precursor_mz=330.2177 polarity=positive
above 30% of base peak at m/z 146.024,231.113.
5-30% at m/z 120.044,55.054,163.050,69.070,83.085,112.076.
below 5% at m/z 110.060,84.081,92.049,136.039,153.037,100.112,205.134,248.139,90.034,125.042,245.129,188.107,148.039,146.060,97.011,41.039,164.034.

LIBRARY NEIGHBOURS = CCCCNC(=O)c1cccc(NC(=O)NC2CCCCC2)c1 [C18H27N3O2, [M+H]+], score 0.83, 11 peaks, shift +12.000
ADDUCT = [M+H]+
CANDIDATE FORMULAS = C19H27N3O2 (+0.3 ppm), C16H28FN3O3 (-3.2 ppm), C17H32NO3P (-4.7 ppm), C12H24FN9O (+5.0 ppm); 12 CHNOPSFCl formulas within 5 ppm
FORMULA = C19H27N3O2
FRAGMENTS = 231.113 C13H15N2O2+; 163.050 C8H7N2O2+; 146.024 C8H4NO2+; 120.044 C7H6NO+; 55.054 C4H7+
SMILES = O=C(Nc1cccc(C(=O)N2CCCCC2)c1)NC1CCCCC1
INSTRUMENT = Orbitrap ID-X
COLLISION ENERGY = NCE 60%
